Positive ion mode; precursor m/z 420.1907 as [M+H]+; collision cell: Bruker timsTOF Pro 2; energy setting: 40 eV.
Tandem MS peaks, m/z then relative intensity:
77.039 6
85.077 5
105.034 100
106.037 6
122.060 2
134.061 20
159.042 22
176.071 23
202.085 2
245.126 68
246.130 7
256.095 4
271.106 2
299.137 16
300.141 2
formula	C22H24F3N3O2
smiles	O=C(NCCC(=O)N1CCN(Cc2cccc(C(F)(F)F)c2)CC1)c1ccccc1
